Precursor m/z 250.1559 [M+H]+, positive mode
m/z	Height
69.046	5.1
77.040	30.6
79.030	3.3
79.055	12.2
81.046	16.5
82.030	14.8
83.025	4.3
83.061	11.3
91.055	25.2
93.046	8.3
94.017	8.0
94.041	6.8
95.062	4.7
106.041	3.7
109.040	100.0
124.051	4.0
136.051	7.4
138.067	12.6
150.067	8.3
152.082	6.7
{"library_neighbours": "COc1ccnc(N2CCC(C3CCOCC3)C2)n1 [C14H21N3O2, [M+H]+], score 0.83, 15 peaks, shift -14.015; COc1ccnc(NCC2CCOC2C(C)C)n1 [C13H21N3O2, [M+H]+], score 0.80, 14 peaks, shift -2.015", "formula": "C13H19N3O2", "precursor_ion": "C13H20N3O2+", "name": "7-(4-methoxypyrimidin-2-yl)-1-oxa-7-azaspiro[3.6]decane", "smiles": "COc1ccnc(N2CCCC3(CCO3)CC2)n1", "instrument": "Bruker timsTOF Pro 2", "collision_energy": "60 eV", "ccs": "152.0"}
